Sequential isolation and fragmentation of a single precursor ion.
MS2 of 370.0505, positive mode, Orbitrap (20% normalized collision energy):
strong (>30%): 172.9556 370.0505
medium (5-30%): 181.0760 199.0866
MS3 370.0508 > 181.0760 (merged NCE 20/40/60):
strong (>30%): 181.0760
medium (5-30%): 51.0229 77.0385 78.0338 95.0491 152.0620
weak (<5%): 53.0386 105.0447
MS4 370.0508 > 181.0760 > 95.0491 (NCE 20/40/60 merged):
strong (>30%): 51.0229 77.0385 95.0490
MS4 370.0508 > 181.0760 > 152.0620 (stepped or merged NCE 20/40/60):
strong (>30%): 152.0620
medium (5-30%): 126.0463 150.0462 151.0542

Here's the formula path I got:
C19H14Cl2N3O+ -(C7H5Cl2NO)-> C12H9N2+ -(HN2)-> C12H8+
ADDUCT: [M+H]+
FORMULA: C19H13Cl2N3O
SMILES: c1ccccc1C(=NNC(=O)c1ccc(Cl)cc1Cl)c1cccnc1
